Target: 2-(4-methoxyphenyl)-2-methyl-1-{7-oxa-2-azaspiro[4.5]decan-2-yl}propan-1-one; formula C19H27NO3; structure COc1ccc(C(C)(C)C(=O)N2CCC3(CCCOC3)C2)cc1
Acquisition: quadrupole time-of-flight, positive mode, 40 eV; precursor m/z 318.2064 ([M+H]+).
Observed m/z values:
M/Z: 109.0655 121.0657 149.0966 182.1545 210.1497 318.2072
rel_int: 0.06 0.18 1.00 0.62 0.11 0.05
ion: [C7H9O+] [C8H9O+] [C10H13O+] [C11H20NO+] [C12H20NO2+] [C19H28NO3+]
